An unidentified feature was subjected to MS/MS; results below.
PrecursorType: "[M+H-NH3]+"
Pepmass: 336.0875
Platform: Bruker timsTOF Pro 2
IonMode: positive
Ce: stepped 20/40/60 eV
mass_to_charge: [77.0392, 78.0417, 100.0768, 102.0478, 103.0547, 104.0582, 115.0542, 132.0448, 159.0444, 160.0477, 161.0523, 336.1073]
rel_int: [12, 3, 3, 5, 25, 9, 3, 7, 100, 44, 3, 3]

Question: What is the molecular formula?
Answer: C19H16N2O5
Question: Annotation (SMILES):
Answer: Cc1c(C(=O)OCC(=O)Nc2ccccc2C(N)=O)oc2ccccc12
